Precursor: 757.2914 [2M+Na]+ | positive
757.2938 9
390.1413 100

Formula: C18H20F3N3O2
Precursor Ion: C36H40F6N6NaO4+
Instrument: Bruker timsTOF Pro 2
Collision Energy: 20 eV
Ccs: 261.7
